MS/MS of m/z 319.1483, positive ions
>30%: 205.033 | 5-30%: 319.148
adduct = [M+H]+
neutral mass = 318.1402
formula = C17H22N2O2S
fragments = 205.033 C11H9O2S+
smiles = C1CN(C(=O)c2sc3ccc(OC)cc3c2C)CCC1CN
instrument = Bruker timsTOF Pro 2
collision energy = 20 eV
ccs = 177.7
